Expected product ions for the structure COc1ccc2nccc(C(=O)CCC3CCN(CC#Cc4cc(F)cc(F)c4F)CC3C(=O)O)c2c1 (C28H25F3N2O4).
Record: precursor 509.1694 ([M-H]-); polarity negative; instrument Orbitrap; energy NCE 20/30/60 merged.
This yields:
158.060 <23> 200.071 <21> 465.179 <35> 509.168 <100>
